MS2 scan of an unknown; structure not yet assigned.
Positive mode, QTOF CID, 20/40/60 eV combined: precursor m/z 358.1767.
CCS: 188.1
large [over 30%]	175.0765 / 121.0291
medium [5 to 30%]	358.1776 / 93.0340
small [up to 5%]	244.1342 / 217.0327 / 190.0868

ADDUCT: [M+H]+
PRECURSOR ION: C19H24N3O4+
FRAGMENTS: 175.0765 C11H11O2+; 121.0291 C7H5O2+; 93.0340 C6H5O+
FORMULA: C19H23N3O4
GROUPS: amide, benzene ring, pyrazole
SMILES: C1OCC(NC(=O)c2ccc(OC3CCC3)cc2)C1Oc1cnn(C)c1
